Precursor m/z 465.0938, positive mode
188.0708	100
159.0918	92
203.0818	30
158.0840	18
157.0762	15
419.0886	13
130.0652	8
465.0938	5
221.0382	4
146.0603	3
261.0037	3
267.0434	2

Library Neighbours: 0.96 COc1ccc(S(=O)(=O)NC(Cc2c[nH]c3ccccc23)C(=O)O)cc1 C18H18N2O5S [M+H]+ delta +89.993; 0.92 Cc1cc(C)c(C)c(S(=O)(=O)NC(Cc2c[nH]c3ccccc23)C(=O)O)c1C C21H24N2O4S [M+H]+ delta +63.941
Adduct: [M+H]+
Candidate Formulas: C24H20N2O4S2 (+0.2 ppm), C14H22Cl2F3N6O2P (-1.2 ppm), C10H22F5N6O3PS2 (+2.7 ppm), C15H19F2N6O5PS (+4.7 ppm), C24H17FN2O5S (+5.0 ppm); 213 CHNOPSFCl formulas within 5 ppm
Formula: C24H20N2O4S2
Fragments: 203.0818 C11H11N2O2+, 188.0708 C11H10NO2+, 159.0918 C10H11N2+
Diagnostic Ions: 159.0918 = tryptophan immonium; 130.0652 = indolylmethyl (quinolinium)
Smiles: Cc1ccc(C#Cc2ccc(S(=O)(=O)NC(Cc3c[nH]c4ccccc34)C(=O)O)s2)cc1
Instrument: Orbitrap ID-X
Collision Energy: NCE 15%
